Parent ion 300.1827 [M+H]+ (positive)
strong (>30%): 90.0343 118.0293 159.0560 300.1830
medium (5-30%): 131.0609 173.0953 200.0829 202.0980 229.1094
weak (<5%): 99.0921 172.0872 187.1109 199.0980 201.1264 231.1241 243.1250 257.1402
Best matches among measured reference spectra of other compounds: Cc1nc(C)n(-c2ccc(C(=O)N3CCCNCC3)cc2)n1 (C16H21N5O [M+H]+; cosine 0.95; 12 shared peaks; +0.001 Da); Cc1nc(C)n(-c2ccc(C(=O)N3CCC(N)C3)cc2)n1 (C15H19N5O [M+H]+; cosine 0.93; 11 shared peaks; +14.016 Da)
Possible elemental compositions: C16H21N5O (+2.7 ppm), C12H26FNO6 (+3.4 ppm), C16H29NS2 (+4.3 ppm); 15 CHNOPSFCl formulas within 10 ppm
Formula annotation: C16H21N5O
Which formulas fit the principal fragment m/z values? 229.1094 C12H13N4O+, 202.0980 C11H12N3O+, 200.0829 C11H10N3O+, 173.0953 C12H13O+, 159.0560 C9H7N2O+, 131.0609 C8H7N2+, 118.0293 C7H4NO+, 90.0343 C6H4N+
m/z 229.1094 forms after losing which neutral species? C4H9N
Name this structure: 1-[4-(3,5-dimethyl-1H-1,2,4-triazol-1-yl)benzoyl]-3-methylpiperazine
Identify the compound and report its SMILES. Cc1nc(C)n(-c2ccc(C(=O)N3CCNC(C)C3)cc2)n1
MS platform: Bruker timsTOF Pro 2
Which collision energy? 40 eV
Collision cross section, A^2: 180.4
